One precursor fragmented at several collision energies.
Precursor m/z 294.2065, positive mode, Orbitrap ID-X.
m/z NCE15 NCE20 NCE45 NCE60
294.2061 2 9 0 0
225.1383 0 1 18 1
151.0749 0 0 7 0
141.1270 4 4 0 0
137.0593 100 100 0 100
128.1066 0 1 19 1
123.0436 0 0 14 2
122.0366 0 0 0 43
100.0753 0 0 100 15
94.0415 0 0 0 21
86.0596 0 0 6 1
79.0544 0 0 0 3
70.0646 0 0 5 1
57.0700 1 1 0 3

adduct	[M+H]+
fragments	137.0593 C8H9O2+; 128.1066 C7H14NO+; 123.0436 C7H7O2+; 122.0366 C7H6O2+; 100.0753 C5H10NO+; 94.0415 C6H6O+
formula	C17H27NO3
class	Methoxyphenols
smiles	CCCCCCCCC(=O)NCc1ccc(O)c(OC)c1
name	Nonivamide
main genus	Capsicum
